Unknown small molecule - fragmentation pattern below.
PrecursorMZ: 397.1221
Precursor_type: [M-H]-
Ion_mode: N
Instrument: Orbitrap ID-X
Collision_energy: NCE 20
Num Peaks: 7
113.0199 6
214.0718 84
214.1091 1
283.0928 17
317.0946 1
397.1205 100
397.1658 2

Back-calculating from [M-H]-, 397.1221 + 1.0073 yields a neutral mass of 398.1294 Da.
84 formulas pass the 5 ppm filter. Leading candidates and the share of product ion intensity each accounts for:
C13H26N4O6S2 0.0 ppm, 100%
C14H17ClF2N10 -0.1 ppm, 100%
C19H16F2N6O2 -2.3 ppm, 100%
Same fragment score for C19H16F2N6O2 and C13H26N4O6S2; reported formula C19H16F2N6O2 (error -2.3 ppm, RDBE 14).
Interpretation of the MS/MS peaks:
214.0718 C10H8N5O-, loss of C9H7F2NO
113.0199 C6H3F2-, loss of C13H12N6O2
Substructures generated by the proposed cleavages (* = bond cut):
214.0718 *n1ncc2c(NCc3ccco3)ncnc21
113.0199 *c1ccc(F)cc1F
Which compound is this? 2,4-difluoro-N-(2-(4-((furan-2-ylmethyl)amino)-1H-pyrazolo(3,4-d)pyrimidin-1-yl)ethyl)benzamide, C19H16F2N6O2, SMILES O=C(NCCn1ncc2c(NCc3ccco3)ncnc21)c1ccc(F)cc1F.
